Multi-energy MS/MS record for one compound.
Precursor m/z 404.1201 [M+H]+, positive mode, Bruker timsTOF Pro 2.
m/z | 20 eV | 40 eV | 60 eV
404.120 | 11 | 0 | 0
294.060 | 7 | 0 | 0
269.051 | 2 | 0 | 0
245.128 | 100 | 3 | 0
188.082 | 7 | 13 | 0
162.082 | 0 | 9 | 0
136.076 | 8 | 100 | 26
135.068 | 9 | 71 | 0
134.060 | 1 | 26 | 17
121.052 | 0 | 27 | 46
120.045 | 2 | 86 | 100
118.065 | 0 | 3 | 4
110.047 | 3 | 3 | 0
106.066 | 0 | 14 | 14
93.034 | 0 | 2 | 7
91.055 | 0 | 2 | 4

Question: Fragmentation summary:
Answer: 136.076 C8H10NO+; 134.060 C8H8NO+; 120.045 C7H6NO+; 106.066 C7H8N+
Question: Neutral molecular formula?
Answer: C18H18FN5O3S
Question: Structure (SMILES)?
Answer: COc1ccccc1N(Cc1nnnn1C1CC1)S(=O)(=O)c1ccc(F)cc1
